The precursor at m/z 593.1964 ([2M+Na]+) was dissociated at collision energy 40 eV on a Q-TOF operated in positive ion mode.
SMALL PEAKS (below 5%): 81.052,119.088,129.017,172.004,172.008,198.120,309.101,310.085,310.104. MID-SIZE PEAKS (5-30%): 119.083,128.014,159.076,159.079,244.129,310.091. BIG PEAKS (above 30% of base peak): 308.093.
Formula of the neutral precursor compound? C13H19NO4S
Formula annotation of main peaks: 308.093 C13H19NNaO4S+; 172.004 C4H7NNaO3S+
2D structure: CCc1ccc(CS(=O)(=O)N(C)C(C)C(=O)O)cc1
